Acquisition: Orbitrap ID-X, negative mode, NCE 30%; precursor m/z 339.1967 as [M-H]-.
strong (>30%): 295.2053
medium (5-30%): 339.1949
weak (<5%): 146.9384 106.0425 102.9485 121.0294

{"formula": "C22H28O3", "class": "Phenylpropanoids and polyketides / Stilbenes", "smiles": "CCCCCCCc1ccc(CCc2cccc(O)c2C(=O)O)cc1"}
